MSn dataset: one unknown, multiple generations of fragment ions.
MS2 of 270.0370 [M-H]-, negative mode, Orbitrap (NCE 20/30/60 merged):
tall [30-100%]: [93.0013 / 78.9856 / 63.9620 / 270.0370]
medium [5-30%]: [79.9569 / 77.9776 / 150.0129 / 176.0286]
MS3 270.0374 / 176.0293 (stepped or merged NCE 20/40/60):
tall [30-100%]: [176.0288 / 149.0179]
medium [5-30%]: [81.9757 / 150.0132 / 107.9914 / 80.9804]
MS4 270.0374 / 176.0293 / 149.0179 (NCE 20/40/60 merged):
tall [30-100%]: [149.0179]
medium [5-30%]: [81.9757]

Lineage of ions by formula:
C10H12N3O2S2-, minus C2H6O2S gives C8H6N3S-, minus CHN gives C7H5N2S-
{"formula": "C10H13N3O2S2", "smiles": "CC(CS(C)(=O)=O)Nc1ncnc2ccsc12"}
